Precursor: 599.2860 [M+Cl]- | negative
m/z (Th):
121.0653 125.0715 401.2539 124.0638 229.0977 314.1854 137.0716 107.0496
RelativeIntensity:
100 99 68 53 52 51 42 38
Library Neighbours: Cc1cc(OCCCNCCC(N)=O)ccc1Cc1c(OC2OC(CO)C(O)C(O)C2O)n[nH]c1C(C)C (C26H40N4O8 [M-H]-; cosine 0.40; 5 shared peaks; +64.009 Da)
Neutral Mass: 564.3159
Candidate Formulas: C19H46FN8O8P (+1.0 ppm), C28H44N4O8 (+1.2 ppm), C34H45ClF4 (+3.6 ppm), C21H49FN6O6S2 (+4.8 ppm); 143 CHNOPSFCl formulas within 5 ppm
Formula: C28H44N4O8
Smiles: c1cc(Cc2c(OC3OC(CO)C(O)C(O)C3O)n[nH]c2C(C)C)c(C)cc1OCCCNCC(C)(C)C(N)=O
Name: Mizagliflozin
Instrument: Orbitrap ID-X
Collision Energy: 60% (normalized)
